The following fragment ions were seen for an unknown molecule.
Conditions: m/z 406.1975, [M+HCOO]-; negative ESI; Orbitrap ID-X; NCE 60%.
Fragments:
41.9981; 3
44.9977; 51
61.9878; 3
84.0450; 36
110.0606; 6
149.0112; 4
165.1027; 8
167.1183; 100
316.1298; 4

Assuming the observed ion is [M+HCOO]-, M is 406.1975 - 44.9982 = 361.1993 Da.
A 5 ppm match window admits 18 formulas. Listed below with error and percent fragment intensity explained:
C13H28N7O3P +0.5 ppm, 100%
C12H24FN9O3 +1.9 ppm, 100%
C19H27N3O4 -2.4 ppm, 100%
Coverage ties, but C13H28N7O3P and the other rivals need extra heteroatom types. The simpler C19H27N3O4 is right (-2.4 ppm; RDBE 8).
Observed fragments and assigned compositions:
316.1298 C16H18N3O4-, loss of C4H10O2
167.1183 C9H15N2O-, loss of C11H13NO5
165.1027 C9H13N2O-, loss of C11H15NO5
110.0606 C6H8NO-, loss of C14H20N2O5
84.0450 C4H6NO-, loss of C16H22N2O5
Substructures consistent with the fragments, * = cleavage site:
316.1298 *Oc1ccc(NC(=O)N2CCC(NC(=O)C3CC3)CC2)cc1O*
167.1183 *N1CCC(NC(=O)C2CC2)CC1
165.1027 *N1CCC(NC(=O)C2CC2)CC1
84.0450 *NC(=O)C1CC1
Match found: C19H27N3O4 / CCOc1cc(NC(=O)N2CCC(NC(=O)C3CC3)CC2)ccc1OC
